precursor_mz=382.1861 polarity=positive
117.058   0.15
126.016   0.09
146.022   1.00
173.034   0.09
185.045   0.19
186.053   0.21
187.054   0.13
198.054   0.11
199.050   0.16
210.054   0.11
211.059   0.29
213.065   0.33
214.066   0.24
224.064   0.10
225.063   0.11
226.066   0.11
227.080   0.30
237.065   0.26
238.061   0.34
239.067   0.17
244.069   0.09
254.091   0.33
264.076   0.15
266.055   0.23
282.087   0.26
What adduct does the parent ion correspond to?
[M+H]+
Which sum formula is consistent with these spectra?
C18H22F3N5O
Precursor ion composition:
C18H23F3N5O+
Key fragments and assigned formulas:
282.087 C13H11F3N3O+, 254.091 C12H11F3N3+, 238.061 C11H7F3N3+, 237.065 C12H8F3N2+, 146.022 C6H3F3N+
What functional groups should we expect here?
amide; primary amine; pyridine; pyrrolidine; pyrazole; trifluoromethyl
Structural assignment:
CC(C)c1c(C(=O)N2CCC(CN)C2)cnn1-c1ccc(C(F)(F)F)cn1
Name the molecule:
1-{1-[5-(propan-2-yl)-1-[5-(trifluoromethyl)pyridin-2-yl]-1H-pyrazole-4-carbonyl]pyrrolidin-3-yl}methanamine
MS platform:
Bruker timsTOF Pro 2
Energy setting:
60 eV
Collision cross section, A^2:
194.1
